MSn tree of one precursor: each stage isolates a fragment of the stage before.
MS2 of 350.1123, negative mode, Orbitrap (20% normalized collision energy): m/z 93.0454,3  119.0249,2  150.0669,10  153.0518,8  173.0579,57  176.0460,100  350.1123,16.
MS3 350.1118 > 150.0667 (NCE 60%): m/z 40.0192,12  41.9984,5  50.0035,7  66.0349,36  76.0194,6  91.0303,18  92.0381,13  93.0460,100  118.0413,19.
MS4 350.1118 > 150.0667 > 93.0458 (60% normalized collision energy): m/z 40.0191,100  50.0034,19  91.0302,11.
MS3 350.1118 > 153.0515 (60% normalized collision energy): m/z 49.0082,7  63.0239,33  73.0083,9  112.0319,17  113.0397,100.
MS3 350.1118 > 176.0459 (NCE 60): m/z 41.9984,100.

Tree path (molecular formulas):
C17H15F3N3O2- -(C10H7F3O)-> C7H8N3O- -(C2H3NO)-> C5H5N2-
C17H15F3N3O2- -(C8H8FN3O2)-> C9H7F2-
C17H15F3N3O2- -(C9H9F3)-> C8H6N3O2-
{"adduct": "[M-H]-", "formula": "C17H16F3N3O2", "smiles": "N(C(=O)C(C)c1ccc(C(F)(F)F)cc1)c1ccc(C(=O)NC)cn1"}
